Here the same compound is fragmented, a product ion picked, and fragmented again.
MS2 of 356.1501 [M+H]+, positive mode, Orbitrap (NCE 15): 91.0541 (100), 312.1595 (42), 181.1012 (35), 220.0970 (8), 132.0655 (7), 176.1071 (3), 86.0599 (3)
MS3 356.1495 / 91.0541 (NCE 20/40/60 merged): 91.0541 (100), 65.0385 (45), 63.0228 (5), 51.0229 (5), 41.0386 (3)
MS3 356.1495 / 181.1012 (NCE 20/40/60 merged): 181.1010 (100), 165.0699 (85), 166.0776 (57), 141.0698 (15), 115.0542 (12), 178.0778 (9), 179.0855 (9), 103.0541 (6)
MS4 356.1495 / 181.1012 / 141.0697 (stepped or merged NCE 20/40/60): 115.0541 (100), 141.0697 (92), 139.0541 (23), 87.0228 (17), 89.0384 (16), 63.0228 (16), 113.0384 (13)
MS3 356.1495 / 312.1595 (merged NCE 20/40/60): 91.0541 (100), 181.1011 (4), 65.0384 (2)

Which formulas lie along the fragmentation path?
C20H22NO5+, minus C13H15NO5 gives C7H7+
C20H22NO5+, minus CO2 gives C19H22NO3+
{"formula": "C20H21NO5", "smiles": "O=C(OCc1ccccc1)C1CC(O)CN1C(=O)OCc1ccccc1"}
